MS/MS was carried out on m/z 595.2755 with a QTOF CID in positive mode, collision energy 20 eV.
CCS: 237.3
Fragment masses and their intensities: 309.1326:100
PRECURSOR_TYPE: [2M+Na]+
Monoisotopic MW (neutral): 286.1430
What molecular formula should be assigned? C15H18N4O2
